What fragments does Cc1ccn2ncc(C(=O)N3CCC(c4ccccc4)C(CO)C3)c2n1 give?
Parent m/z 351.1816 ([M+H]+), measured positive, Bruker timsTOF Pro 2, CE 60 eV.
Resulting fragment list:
#mass	Abund	label
78.034	4	C5H4N+
105.046	17
132.057	18	C7H6N3+
160.051	100	C8H6N3O+
